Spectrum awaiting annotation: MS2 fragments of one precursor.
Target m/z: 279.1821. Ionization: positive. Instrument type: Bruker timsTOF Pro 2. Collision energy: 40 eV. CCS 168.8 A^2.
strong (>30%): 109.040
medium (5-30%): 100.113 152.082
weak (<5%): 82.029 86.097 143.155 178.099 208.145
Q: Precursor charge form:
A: [M+H]+
Q: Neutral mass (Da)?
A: 278.1743
Q: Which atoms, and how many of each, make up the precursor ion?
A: C14H23N4O2+
Q: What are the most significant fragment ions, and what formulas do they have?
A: 208.145 C11H18N3O+; 178.099 C9H12N3O+; 152.082 C7H10N3O+; 109.040 C5H5N2O+; 100.113 C6H14N+
Q: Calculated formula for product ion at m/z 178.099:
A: C9H12N3O+
Q: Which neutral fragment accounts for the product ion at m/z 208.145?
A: C3H5NO
Q: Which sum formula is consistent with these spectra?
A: C14H22N4O2
Q: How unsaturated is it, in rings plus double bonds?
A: 6
Q: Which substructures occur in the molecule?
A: amide, lactam, piperazine, pyrazole
Q: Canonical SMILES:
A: Cc1[nH]ncc1C(=O)N1CCN(CC(C)C)C(=O)C1C
